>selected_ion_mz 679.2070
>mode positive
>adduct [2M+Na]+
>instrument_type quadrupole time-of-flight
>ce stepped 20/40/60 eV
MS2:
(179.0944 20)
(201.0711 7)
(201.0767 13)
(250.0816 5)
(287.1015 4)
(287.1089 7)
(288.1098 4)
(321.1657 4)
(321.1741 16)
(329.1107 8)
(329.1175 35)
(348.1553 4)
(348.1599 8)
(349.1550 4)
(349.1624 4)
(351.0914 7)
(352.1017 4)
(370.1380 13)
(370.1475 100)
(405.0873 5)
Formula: C14H20N2O5S
Precursor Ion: C28H40N4NaO10S2+
Smiles: COc1ccc(S(=O)(=O)N2CCN(C(C)=O)CC2)cc1OC
